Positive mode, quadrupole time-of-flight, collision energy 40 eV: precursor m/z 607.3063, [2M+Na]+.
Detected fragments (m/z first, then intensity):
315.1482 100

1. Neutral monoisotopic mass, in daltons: 292.1587
2. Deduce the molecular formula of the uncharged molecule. C16H21FN2O2
3. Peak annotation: 315.1482 C16H21FN2NaO2+
